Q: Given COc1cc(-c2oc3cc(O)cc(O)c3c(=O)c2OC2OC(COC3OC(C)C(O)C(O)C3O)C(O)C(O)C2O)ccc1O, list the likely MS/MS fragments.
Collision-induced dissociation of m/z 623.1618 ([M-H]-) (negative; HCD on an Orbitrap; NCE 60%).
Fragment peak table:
299.0185	100	C15H7O7-
271.0237	80	C14H7O6-
300.0262	74	C15H8O7-
243.0288	40
255.0288	28	C14H7O5-
315.0498	18	C16H11O7-
314.0418	14	C16H10O7-
285.0392	13	C15H9O6-
